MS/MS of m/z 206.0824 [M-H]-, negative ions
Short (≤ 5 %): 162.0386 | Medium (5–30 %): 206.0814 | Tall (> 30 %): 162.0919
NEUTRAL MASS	207.0895
CANDIDATE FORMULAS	C11H13NO3 (+0.6 ppm), C9H15F2NS (+1.7 ppm), C6H14ClN5O (+4.8 ppm), C8H14FNO4 (-4.9 ppm)
FORMULA	C11H13NO3
RDBE	6
NAME	N-Isopropylterephthalamic acid
SMILES	CC(C)NC(=O)c1ccc(C(=O)O)cc1
INSTRUMENT	Orbitrap ID-X
COLLISION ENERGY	merged NCE 20/30/60
